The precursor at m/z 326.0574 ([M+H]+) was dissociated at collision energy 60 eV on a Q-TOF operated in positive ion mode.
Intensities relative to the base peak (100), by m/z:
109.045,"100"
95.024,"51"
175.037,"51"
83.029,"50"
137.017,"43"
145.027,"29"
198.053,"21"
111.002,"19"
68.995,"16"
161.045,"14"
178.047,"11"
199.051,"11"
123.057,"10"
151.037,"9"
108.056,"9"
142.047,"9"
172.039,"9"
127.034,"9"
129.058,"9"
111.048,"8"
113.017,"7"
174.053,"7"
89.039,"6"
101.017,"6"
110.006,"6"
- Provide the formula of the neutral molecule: C14H10F3N3OS
- Translate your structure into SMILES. O=c1cc(CNc2ccc(C(F)(F)F)cc2)nc2sccn12
